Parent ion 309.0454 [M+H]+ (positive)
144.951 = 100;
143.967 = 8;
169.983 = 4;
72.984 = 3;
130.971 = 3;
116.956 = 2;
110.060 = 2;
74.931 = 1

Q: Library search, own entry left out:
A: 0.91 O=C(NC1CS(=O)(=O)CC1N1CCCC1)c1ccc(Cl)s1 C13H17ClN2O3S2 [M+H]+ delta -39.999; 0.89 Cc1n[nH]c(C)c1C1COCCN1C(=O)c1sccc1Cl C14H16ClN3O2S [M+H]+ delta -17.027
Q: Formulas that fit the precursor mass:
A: C14H13ClN2O2S (-1.6 ppm), C11H16O6S2 (-2.3 ppm), C12H7ClF2N6 (-2.5 ppm), C15H5F5N2 (+2.7 ppm), C7H16Cl2FN4O2P (+3.0 ppm); 44 CHNOPSFCl formulas within 5 ppm
Q: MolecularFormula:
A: C14H13ClN2O2S
Q: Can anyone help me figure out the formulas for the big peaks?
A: 169.983 C7H5ClNS+, 144.951 C5H2ClOS+, 143.967 C5H3ClNS+
Q: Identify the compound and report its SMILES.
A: Cc1cc(OC2CN(C(=O)c3ccc(Cl)s3)C2)ccn1
Q: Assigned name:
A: 4-{[1-(5-chlorothiophene-2-carbonyl)azetidin-3-yl]oxy}-2-methylpyridine
Q: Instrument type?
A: Orbitrap ID-X
Q: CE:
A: NCE 60
